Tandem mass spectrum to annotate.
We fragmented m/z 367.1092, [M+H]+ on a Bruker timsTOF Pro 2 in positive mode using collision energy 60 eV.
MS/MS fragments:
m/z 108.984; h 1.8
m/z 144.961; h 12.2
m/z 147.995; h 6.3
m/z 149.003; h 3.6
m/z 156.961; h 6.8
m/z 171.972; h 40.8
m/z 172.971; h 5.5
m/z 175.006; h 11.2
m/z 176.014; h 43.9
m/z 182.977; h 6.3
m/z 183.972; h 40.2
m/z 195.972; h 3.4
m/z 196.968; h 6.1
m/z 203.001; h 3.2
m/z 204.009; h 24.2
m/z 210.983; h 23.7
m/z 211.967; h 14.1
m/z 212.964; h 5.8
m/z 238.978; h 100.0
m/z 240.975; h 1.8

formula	C17H20Cl2N4O
smiles	C1CC(C(C)N)CN(C(=O)c2cnn(-c3ccc(Cl)cc3Cl)c2)C1
name	1-{1-[1-(2,4-dichlorophenyl)-1H-pyrazole-4-carbonyl]piperidin-3-yl}ethan-1-amine
